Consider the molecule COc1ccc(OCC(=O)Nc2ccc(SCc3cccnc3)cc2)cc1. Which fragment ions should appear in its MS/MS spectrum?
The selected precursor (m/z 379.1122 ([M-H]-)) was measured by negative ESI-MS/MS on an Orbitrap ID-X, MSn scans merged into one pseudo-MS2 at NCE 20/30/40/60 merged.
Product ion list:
41.998	173	CNO-
122.007	219	C6H4NS-
123.999	68
150.002	999	C7H4NOS-
214.033	85
287.061	377
379.112	34	C21H19N2O3S-
